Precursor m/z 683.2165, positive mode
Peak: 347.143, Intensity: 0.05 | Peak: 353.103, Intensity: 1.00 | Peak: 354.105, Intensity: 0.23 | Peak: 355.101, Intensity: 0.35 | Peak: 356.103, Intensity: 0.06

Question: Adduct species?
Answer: [2M+Na]+
Question: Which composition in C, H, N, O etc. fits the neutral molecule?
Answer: C18H19ClN2O2
Question: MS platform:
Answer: Bruker timsTOF Pro 2
Question: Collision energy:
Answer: 20 eV
Question: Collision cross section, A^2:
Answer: 251.6
